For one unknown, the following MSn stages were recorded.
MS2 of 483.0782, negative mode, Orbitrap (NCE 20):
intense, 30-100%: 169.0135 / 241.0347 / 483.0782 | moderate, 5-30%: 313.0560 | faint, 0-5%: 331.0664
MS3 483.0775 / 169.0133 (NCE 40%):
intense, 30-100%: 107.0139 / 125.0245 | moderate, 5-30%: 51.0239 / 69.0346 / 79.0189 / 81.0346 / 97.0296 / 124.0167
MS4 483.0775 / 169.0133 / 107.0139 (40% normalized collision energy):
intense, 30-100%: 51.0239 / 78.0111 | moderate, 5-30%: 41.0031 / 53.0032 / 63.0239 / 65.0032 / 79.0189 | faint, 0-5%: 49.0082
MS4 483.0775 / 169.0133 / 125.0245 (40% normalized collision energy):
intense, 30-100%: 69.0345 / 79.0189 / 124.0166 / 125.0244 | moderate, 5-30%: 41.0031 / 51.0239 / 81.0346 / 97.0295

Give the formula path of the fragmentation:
C20H19O14-, minus C13H14O9 gives C7H5O5-, minus CH2O3 gives C6H3O2-
C20H19O14-, minus C13H14O9 gives C7H5O5-, minus CO2 gives C6H5O3-
Adduct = [M-H]-
Formula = C20H20O14
Smiles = O=C(OCC1OC(O)C(O)(COC(=O)c2cc(O)c(O)c(O)c2)C1O)c1cc(O)c(O)c(O)c1
Name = Hamamelitannin
